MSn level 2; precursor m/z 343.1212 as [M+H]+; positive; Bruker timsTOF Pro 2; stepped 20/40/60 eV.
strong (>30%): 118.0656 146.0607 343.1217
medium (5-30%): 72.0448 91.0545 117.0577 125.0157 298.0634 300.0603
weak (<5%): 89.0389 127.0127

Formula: C19H19ClN2O2
Rdbe: 11
Smiles: CN(C)C(=O)c1ccc2c(c1)CCN2C(=O)Cc1ccc(Cl)cc1
Name: 1-[2-(4-chlorophenyl)acetyl]-N,N-dimethyl-2,3-dihydro-1H-indole-5-carboxamide
